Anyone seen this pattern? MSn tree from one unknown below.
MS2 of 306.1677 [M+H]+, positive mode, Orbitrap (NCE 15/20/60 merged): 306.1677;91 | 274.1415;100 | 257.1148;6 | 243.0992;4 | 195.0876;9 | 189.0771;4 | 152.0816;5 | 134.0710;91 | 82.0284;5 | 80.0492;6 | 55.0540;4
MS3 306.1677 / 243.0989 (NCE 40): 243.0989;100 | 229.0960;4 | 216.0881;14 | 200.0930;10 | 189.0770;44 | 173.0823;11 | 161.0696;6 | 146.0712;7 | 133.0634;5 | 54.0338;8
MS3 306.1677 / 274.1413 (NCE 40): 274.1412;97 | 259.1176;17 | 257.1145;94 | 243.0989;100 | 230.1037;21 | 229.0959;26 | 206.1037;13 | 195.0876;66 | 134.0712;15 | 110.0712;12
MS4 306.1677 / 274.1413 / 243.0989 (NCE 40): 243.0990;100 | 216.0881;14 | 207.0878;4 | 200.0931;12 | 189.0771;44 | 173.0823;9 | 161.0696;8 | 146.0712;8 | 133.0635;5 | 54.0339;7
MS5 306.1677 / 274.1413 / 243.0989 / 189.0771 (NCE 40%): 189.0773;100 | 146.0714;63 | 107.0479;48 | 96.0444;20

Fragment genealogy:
C13H20N7O2+, minus C2H9NO gives C11H11N6O+
C13H20N7O2+, minus CH4O gives C12H16N7O+, minus CH5N gives C11H11N6O+, minus C2H2N2 gives C9H9N4O+
Composition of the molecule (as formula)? C13H19N7O2
Structural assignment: COCc1nc2n(n1)CC(NC(=O)Nc1cnn(C)c1)CC2
